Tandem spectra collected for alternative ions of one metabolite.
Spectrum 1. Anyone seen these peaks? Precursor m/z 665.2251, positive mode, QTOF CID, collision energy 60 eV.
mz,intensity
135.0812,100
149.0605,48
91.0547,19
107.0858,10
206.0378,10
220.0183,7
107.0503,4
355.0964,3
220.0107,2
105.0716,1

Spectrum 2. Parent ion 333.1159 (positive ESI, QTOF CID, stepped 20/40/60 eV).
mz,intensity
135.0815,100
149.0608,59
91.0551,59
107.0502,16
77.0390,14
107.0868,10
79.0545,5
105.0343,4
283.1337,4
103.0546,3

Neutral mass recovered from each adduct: 332.1089 from 665.2251 as [2M+H]+; 332.1086 from 333.1159 as [M+H]+.
1. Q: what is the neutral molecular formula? C18H20O4S
2. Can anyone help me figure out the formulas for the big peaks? from the [M+H]+ precursor, 149.0608 C9H9O2+; 135.0815 C9H11O+; 107.0502 C7H7O+; 91.0551 C7H7+; 77.0390 C6H5+
3. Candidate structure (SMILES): CCOc1ccccc1CS(=O)Cc1cccc2c1OCCO2
4. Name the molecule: 5-{[(2-ethoxyphenyl)methanesulfinyl]methyl}-2,3-dihydro-1,4-benzodioxine
